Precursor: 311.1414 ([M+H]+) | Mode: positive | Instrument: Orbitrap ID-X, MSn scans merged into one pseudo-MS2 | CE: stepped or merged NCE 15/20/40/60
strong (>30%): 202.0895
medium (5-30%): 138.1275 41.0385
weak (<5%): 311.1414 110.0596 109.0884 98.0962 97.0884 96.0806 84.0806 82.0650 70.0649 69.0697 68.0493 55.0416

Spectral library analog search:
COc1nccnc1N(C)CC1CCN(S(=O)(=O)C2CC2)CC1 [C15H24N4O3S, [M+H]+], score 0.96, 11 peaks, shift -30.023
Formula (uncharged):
C15H22N2O3S
Formula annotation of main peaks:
202.0895 C9H16NO2S+; 138.1275 C9H16N+; 41.0385 C3H5+
Q: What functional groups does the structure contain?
sulfonamide, pyridine, piperidine
Proposed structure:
Cc1cnccc1OCC1CCN(S(=O)(=O)C2CC2)CC1
